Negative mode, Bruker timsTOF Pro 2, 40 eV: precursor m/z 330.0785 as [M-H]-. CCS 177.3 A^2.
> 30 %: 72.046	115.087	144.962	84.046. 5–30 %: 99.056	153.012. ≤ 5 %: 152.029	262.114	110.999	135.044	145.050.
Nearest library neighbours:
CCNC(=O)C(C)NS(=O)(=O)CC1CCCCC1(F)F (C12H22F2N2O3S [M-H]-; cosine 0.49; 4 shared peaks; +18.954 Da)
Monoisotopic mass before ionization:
331.0854
What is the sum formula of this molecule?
C14H19Cl2N3O2
Which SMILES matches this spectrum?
CNC(=O)CCN(C)C(=O)NC(C)c1ccc(Cl)cc1Cl
